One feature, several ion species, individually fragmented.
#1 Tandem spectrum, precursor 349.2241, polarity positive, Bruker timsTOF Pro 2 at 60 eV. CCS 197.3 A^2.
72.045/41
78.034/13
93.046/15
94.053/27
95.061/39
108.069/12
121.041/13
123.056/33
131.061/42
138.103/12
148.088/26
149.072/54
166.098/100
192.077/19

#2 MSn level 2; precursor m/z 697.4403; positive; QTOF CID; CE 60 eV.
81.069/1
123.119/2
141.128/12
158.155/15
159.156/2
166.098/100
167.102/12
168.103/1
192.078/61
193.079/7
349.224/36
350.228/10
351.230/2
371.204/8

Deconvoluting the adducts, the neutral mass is 348.2168 from 349.2241 as [M+H]+; 348.2165 from 697.4403 as [2M+H]+.
formula	C18H28N4O3
fragments	from the [M+H]+ precursor, 166.098 C8H12N3O+, 149.072 C8H9N2O+, 131.061 C8H7N2+, 95.061 C5H7N2+, 72.045 C3H6NO+
smiles	CN(C)C(=O)c1ccnc(NC(=O)NCC(C)(C)C2CCOCC2)c1
